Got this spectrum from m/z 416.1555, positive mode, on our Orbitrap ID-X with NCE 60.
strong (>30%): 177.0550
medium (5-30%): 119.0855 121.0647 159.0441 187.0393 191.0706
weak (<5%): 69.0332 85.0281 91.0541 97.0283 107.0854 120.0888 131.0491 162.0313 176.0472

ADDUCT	[M+NH4]+
FORMULA	C18H22O10
FRAGMENTS	191.0706 C11H11O3+, 177.0550 C10H9O3+, 159.0441 C10H7O2+, 121.0647 C8H9O+, 119.0855 C9H11+
CLASS	Organic oxygen compounds > Organooxygen compounds > Carbohydrates and carbohydrate conjugates
SMILES	COc1c(OC2OC(CO)C(O)C(O)C2O)c(CCC(=O)O)cc2ccoc12
NAME	Cnidioside B
